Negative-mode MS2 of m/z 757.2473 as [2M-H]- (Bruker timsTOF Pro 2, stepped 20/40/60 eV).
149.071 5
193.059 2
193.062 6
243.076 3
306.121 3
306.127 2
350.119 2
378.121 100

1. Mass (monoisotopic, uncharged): 379.1281
2. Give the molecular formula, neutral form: C19H17N5O4
3. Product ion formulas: 378.121 C19H16N5O4-; 193.062 C9H9N2O3-; 149.071 C8H9N2O-
4. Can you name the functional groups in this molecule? carboxylic acid; amide; benzene ring
5. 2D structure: O=C(O)CNC(=O)c1ccc(NC(=O)c2cn(Cc3ccccc3)nn2)cc1
6. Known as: 2-{[4-(1-benzyl-1H-1,2,3-triazole-4-amido)phenyl]formamido}acetic acid
